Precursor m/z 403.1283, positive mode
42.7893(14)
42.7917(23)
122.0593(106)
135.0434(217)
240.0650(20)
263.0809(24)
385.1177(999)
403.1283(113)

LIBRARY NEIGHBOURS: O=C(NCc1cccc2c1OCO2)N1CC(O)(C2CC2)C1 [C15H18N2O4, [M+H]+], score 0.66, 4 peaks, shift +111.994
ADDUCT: [M+H]+
FORMULA: C23H18N2O5
SMILES: O=C(CC1(O)C(=O)N(Cc2ccc3c(c2)OCO3)c2ccccc21)c1ccccn1
INSTRUMENT: Orbitrap ID-X
COLLISION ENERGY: NCE 15
